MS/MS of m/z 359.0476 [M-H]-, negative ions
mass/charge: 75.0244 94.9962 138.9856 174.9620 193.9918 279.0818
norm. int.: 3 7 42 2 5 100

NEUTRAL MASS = 360.0547
FORMULA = C14H17ClN2O5S
GROUPS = carboxylic acid, amide, sulfonamide, benzene ring, piperidine, aryl chloride
SMILES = O=C(O)c1ccc(S(=O)(=O)NCC(=O)N2CCCCC2)cc1Cl
INSTRUMENT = Bruker timsTOF Pro 2
COLLISION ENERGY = 40 eV
CCS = 172.1
